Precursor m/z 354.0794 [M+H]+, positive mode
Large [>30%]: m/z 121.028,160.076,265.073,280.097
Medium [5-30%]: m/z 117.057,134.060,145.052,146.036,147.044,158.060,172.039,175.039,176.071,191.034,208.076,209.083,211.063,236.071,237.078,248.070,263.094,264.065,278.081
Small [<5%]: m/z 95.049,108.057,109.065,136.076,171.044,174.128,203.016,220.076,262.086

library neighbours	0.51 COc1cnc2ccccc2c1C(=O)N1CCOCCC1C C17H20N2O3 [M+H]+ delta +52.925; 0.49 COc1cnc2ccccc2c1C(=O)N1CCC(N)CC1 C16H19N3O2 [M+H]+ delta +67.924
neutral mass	353.0722
candidate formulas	C19H15NO4S (-0.2 ppm), C12H15N7O2S2 (-2.1 ppm), C13H16N5O3PS (+2.8 ppm); 57 CHNOPSFCl formulas within 5 ppm
formula	C19H15NO4S
groups	lactam; ketone; methoxy; thioether; benzene ring
smiles	COc1ccc(N2C=C3C(=O)c4ccccc4OC3SCC2=O)cc1
instrument	Orbitrap ID-X
collision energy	NCE 60
